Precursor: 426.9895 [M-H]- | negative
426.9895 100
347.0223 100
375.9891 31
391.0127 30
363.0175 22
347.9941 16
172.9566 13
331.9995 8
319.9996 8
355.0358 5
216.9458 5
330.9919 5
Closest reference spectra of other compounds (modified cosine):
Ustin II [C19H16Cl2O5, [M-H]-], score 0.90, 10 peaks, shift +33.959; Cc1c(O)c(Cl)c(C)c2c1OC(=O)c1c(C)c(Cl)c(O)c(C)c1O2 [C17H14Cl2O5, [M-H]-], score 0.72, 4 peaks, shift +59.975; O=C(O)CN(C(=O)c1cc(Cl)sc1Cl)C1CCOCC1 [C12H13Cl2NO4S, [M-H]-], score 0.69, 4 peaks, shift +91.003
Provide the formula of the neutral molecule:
C19H15Cl3O5
Pathway/superclass/class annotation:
Polyketides / Aromatic polyketides
Top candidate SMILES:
CC=C(C)c1c(Cl)c(O)c(C)c2c1Oc1c(Cl)c(O)c(Cl)c(C)c1C(=O)O2
Which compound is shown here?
Ustin
Instrument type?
Orbitrap ID-X
Which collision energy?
NCE 20/30/60 merged
